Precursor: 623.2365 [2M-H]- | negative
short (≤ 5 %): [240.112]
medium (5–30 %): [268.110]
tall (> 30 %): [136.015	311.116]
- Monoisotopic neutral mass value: 312.1222
- Which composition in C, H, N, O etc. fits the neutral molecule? C16H16N4O3
- Assign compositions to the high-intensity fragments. 311.116 C16H15N4O3-, 268.110 C15H14N3O2-, 136.015 C5H2N3O2-
- Total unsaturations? 11
- SMILES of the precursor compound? Cc1cc(C(=O)NCCn2cc(C#N)c(=O)[nH]c2=O)ccc1C
- MS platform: Bruker timsTOF Pro 2
- Collision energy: 40 eV
- Collision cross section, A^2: 234.5
